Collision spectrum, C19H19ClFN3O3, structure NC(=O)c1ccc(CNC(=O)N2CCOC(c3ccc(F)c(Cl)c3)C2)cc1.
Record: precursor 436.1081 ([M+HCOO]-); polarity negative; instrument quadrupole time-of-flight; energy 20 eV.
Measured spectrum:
      Mass  INTENSITY assignment
--------------------------------
  390.1018        100 C19H18ClFN3O3-
  214.0439         36 C10H10ClFNO-
  175.0512         32  C9H7N2O2-
  171.0020          9  C8H5ClFO-
  218.0942          4
